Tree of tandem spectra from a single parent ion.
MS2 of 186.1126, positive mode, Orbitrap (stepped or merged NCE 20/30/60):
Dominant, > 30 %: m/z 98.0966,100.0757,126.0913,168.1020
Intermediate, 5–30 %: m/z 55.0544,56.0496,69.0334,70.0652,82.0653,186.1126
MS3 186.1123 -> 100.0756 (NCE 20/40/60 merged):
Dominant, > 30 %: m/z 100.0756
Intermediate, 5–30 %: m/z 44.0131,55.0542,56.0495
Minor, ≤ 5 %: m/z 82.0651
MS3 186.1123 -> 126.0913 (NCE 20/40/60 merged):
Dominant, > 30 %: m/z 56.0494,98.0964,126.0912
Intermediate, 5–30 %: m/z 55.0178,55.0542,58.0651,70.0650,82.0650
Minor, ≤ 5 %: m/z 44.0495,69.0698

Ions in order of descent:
C9H16NO3+ -(C4H6O2)-> C5H10NO+
C9H16NO3+ -(C2H4O2)-> C7H12NO+
1. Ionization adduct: [M+H]+
2. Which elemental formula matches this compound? C9H15NO3
3. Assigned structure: O=C(O)CC(C)N1CCCCC1=O
